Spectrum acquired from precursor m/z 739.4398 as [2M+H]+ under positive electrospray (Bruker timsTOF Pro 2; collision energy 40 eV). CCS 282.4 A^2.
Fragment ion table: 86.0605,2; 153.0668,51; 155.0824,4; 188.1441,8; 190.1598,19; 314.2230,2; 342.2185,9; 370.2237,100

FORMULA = C20H27N5O2
FRAGMENTS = 370.2237 C20H28N5O2+, 190.1598 C13H20N+, 188.1441 C13H18N+
RDBE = 10
SMILES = CN(C)C(=O)Cn1cc(C(=O)N2CCc3ccc(C(C)(C)C)cc3C2)nn1
NAME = 2-[4-(7-tert-butyl-1,2,3,4-tetrahydroisoquinoline-2-carbonyl)-1H-1,2,3-triazol-1-yl]-N,N-dimethylacetamide
